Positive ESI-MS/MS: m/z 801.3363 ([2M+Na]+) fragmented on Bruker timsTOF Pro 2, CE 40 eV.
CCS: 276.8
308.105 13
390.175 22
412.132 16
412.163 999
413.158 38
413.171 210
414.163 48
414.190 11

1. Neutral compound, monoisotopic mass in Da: 389.1739
2. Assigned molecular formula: C23H23N3O3
3. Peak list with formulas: 412.163 C23H23N3NaO3+
4. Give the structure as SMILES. CC(Oc1ccc(C(=O)NCCC(=O)Nc2cccnc2)cc1)c1ccccc1
